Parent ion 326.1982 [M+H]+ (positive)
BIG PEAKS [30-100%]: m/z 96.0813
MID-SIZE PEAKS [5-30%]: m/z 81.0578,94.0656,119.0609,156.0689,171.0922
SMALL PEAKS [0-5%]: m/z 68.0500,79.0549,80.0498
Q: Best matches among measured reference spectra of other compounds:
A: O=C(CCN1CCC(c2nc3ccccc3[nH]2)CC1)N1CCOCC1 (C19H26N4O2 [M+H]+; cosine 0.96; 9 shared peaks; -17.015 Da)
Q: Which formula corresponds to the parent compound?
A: C18H23N5O
Q: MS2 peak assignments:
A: 171.0922 C11H11N2+, 156.0689 C10H8N2+, 119.0609 C7H7N2+, 96.0813 C6H10N+, 94.0656 C6H8N+, 81.0578 C5H7N+, 80.0498 C5H6N+, 68.0500 C4H6N+
Q: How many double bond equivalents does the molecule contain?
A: 10
Q: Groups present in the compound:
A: tertiary amine, benzene ring, piperidine, imidazole
Q: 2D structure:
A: CCCc1noc(CN2CCC(c3nc4ccccc4[nH]3)CC2)n1
Q: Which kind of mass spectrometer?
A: Bruker timsTOF Pro 2
Q: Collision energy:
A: 60 eV
Q: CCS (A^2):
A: 178.4
